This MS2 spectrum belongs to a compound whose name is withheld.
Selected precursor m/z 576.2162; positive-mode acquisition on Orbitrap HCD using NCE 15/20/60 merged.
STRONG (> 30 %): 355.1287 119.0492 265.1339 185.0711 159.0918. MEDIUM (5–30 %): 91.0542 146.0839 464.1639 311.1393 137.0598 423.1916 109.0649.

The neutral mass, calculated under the [M+H]+ assumption, is 576.2162 - 1.0073 = 575.2089 Da.
270 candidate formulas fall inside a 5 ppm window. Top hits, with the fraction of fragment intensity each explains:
C31H33N3O6S -0.1 ppm, 100%
C29H35F2N3O3S2 +0.2 ppm, 100%
C22H35FN7O6PS -0.3 ppm, 100%
C21H31F2N9O6S +0.5 ppm, 100%
Candidate C31H33N3O6S preferred (-0.1 ppm, RDBE 17); candidates such as C29H35F2N3O3S2 achieve the same coverage only with more heteroatom kinds.
Product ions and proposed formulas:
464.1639 C25H26N3O4S+, loss of C6H8O2
265.1339 C17H17N2O+, loss of C14H17NO5S
185.0711 C11H9N2O+, loss of C20H25NO5S
159.0918 C10H11N2+, loss of C21H23NO6S
146.0839 C9H10N2+, loss of C22H24NO6S
119.0492 C8H7O+, loss of C23H27N3O5S
91.0542 C7H7+, loss of C24H27N3O6S; benzyl/tropylium
Fragmentation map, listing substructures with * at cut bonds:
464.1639 *Nc1ccc2c(c1)c(Cc1ccc(C(=O)NS(=O)(=O)c3ccccc3C)cc1OC)cn2C
265.1339 *Nc1ccc2c(c1)c(Cc1ccc(*)cc1OC)cn2C
185.0711 *Cc1cn(C)c2ccc(NC(*)=O)cc12
159.0918 *Cc1cn(C)c2ccc(N*)cc12
Answer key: zafirlukast (C31H33N3O6S); SMILES COc1cc(C(=O)NS(=O)(=O)c2ccccc2C)ccc1Cc1cn(C)c2ccc(NC(=O)OC3CCCC3)cc12
Positional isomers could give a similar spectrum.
